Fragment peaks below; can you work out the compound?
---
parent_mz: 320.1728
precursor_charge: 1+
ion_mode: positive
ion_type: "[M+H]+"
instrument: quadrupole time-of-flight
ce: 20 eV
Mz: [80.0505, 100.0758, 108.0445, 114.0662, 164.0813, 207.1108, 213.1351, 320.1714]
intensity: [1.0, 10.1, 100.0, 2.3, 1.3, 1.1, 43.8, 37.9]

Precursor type [M+H]+; M(neutral) = 320.1728 - 1.0073 = 319.1655 Da.
Q: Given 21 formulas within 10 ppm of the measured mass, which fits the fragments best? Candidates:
C12H22FN5O4 -0.2 ppm, 99%
C15H21N5O3 +3.4 ppm, 100%
C9H22N9O2P +6.6 ppm, 99%
C10H19F2N9O -8.0 ppm, 100%
Fragment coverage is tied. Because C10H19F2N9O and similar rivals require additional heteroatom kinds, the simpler C15H21N5O3 is chosen (+3.4 ppm; RDBE 8).
Breaking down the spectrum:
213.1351 C9H17N4O2+, loss of C6H5NO
108.0445 C6H6NO+, loss of C9H16N4O2
100.0758 C5H10NO+, loss of C10H12N4O2
Parts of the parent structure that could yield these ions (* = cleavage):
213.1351 *N1CC(OC)CC1c1n[nH]c(=O)n1CC
108.0445 *C(=O)c1cc[nH]c1C
100.0758 *C1CC(OC)CN1*
The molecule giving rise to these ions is Cc1[nH]ccc1C(=O)N1CC(OC)CC1c1n[nH]c(=O)n1CC (C15H21N5O3).
